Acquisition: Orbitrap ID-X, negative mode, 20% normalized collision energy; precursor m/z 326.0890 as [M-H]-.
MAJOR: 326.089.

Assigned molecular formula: C15H21NO3S2
